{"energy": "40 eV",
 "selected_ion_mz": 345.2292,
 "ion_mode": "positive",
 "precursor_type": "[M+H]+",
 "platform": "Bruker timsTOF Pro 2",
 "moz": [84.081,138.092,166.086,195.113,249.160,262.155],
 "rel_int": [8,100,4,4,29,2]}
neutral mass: 344.2212
formula: C19H28N4O2
smiles: Cc1cc(C)n(CC2CCCN2C(=O)C2CC(=O)N(CC3CC3)C2)n1
